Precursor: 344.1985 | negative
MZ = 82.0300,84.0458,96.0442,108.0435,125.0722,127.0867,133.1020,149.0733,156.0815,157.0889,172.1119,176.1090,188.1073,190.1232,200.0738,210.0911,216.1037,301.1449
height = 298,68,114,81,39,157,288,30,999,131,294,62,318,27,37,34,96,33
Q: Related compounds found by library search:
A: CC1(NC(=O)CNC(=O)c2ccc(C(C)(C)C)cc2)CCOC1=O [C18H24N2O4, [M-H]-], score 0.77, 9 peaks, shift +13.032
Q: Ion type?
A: [M-H]-
Q: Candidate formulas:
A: C19H27N3O3 (+1.5 ppm), C16H28FN3O4 (-1.8 ppm), C19H27F4N (-6.3 ppm); 27 CHNOPSFCl formulas within 10 ppm
Q: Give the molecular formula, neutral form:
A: C19H27N3O3
Q: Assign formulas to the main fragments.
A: 188.1073 C12H14NO-, 156.0815 C11H10N-, 82.0300 C4H4NO-
Q: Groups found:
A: amide, lactam, benzene ring
Q: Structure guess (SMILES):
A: CC(C)(C)c1ccc(C(=O)NCC(=O)NC2CCNC(=O)CC2)cc1
Q: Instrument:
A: Bruker timsTOF Pro 2
Q: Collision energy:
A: 60 eV
Q: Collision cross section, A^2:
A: 194.2
